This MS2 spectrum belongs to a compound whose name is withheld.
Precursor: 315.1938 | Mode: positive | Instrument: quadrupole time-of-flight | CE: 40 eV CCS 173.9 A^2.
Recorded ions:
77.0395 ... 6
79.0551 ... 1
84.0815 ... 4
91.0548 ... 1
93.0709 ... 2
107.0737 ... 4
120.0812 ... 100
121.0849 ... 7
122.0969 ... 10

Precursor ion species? [M+H]+. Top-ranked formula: C16H22N6O. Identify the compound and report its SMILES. Cc1ccc(CN2CCCC(n3cnc(C(N)=O)n3)C2)c(C)n1.
